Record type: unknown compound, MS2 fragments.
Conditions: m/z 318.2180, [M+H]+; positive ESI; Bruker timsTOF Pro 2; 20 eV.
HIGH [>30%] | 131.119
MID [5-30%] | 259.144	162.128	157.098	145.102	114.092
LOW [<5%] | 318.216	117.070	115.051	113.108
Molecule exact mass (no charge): 317.2103
Product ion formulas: 259.144 C15H19N2O2+; 162.128 C11H16N+; 157.098 C7H13N2O2+; 145.102 C11H13+; 131.119 C6H15N2O+; 114.092 C6H12NO+
Deduce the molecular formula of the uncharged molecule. C18H27N3O2
Total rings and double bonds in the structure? 7
Which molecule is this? 3-[({[1-(2-methylphenyl)cyclopropyl]methyl}carbamoyl)amino]-N-(propan-2-yl)propanamide
Suggested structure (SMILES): Cc1ccccc1C1(CNC(=O)NCCC(=O)NC(C)C)CC1
